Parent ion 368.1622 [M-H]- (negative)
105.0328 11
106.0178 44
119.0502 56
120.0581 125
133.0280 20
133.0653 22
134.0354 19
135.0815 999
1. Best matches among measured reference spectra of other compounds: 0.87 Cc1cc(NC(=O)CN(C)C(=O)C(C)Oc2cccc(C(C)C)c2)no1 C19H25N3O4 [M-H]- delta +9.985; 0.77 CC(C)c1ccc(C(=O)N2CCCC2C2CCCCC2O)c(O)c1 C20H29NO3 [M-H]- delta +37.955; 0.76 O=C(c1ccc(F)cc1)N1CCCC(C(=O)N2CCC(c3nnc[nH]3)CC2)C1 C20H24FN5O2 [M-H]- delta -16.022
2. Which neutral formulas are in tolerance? C20H23N3O4 (+1.7 ppm), C8H23F4N9OS (+3.3 ppm), C18H20FN7O (-5.0 ppm), C9H24F4N7O2P (+8.0 ppm), C25H23NO2 (-9.2 ppm); 68 CHNOPSFCl formulas within 10 ppm
3. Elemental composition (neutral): C20H23N3O4
4. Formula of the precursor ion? C20H22N3O4-
5. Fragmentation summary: 135.0815 C9H11O-, 120.0581 C6H6N3-, 119.0502 C8H7O-, 106.0178 C5H2N2O-
6. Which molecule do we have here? 5-{4-[4-(propan-2-yl)phenoxy]piperidine-1-carbonyl}pyrazine-2-carboxylic acid
7. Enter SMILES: CC(C)c1ccc(OC2CCN(C(=O)c3cnc(C(=O)O)cn3)CC2)cc1
8. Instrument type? Bruker timsTOF Pro 2
9. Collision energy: 60 eV
10. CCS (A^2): 213.0
